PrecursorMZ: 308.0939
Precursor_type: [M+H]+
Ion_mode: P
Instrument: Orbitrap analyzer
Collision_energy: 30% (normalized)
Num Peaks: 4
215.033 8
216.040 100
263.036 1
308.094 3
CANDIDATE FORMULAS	C16H18FNS2 (+0.5 ppm), C19H9N5 (+2.7 ppm), C18H14ClN3 (-3.3 ppm), C15H17NO4S (-3.9 ppm), C13H11F2N5O2 (-4.7 ppm); 26 CHNOPSFCl formulas within 5 ppm
FORMULA	C16H18FNS2
FRAGMENTS	216.040 C13H9FS+; 215.033 C13H8FS+
SMILES	c1(CN(C)C)cc(F)ccc1Sc1ccc(SC)cc1
NAME	N-(5-fluoro-2-{[4-(methylsulfanyl)phenyl]sulfanyl}benzyl)-N,N-dimethylamine
